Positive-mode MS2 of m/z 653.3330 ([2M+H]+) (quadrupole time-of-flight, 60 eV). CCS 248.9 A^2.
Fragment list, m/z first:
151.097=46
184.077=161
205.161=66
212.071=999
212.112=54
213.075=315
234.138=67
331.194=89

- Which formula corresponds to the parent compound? C19H22N2O3
- Proposed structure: CCOC1CCN(C(=O)c2ccc(Oc3ccc(C)cn3)cc2)C1
